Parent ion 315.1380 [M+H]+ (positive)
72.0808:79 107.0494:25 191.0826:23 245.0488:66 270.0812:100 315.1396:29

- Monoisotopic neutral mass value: 314.1300
- Give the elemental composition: C14H22N2O4S
- What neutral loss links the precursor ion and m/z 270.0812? C2H7N
- Annotated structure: O=S(=O)(NC(C)CCN)c1cccc(CC(=O)OCC)c1
- Title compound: ethyl 2-{3-[(4-aminobutan-2-yl)sulfamoyl]phenyl}acetate
- Instrument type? Orbitrap ID-X
- CE: 30% (normalized)
